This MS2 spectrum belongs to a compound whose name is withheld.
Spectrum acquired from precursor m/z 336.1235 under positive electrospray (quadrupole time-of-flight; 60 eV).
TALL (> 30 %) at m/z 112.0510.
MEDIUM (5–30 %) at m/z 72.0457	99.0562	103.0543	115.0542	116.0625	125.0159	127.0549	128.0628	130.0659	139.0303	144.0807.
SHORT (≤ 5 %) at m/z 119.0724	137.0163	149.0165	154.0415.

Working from [M+H]+: M = 336.1235 - 1.0073 = 335.1162 Da.
68 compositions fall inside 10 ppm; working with C15H18ClN5O2 (+3.9 ppm; RDBE 9).
With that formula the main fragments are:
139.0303 C8H8Cl+, loss of C7H11N5O2
130.0659 C9H8N+, loss of C6H11ClN4O2
128.0628 C10H8+, loss of C5H11ClN5O2
125.0159 C7H6Cl+, loss of C8H13N5O2; chlorobenzyl
116.0625 C9H8+, loss of C6H11ClN5O2
112.0510 C4H6N3O+, loss of C11H13ClN2O
103.0543 C8H7+, loss of C7H12ClN5O2
99.0562 C4H7N2O+, loss of C11H12ClN3O
72.0457 C3H6NO+, loss of C12H13ClN4O
Substructures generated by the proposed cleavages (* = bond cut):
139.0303 *CC(*)c1cccc(Cl)c1
125.0159 *C(*)c1cccc(Cl)c1
112.0510 *Cn1ncn(C)c1=O
Record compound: 1-{2-[2-(3-chlorophenyl)piperazin-1-yl]-2-oxoethyl}-4-methyl-4,5-dihydro-1H-1,2,4-triazol-5-one [C15H18ClN5O2] Cn1cnn(CC(=O)N2CCNCC2c2cccc(Cl)c2)c1=O
